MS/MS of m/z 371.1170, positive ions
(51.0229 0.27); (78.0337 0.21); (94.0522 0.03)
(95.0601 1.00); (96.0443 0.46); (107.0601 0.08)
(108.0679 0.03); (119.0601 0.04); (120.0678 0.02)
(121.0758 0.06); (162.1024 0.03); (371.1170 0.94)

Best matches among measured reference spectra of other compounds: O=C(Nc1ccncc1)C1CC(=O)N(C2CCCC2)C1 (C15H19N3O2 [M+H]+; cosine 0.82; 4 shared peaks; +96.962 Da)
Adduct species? [M+H]+
State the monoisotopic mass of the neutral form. 370.1100
Formula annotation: C18H18N4O3S
Compute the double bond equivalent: 12
SMILES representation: O=c1ccc2cc(S(=O)(=O)N3CCN(c4ccccn4)CC3)ccc2[nH]1
Common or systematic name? 6-{[4-(PYRIDIN-2-YL)PIPERAZIN-1-YL]SULFONYL}-1,2-DIHYDROQUINOLIN-2-ONE
Which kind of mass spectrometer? Orbitrap ID-X, MSn scans merged into one pseudo-MS2
Energy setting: NCE 20/40/45/60 merged
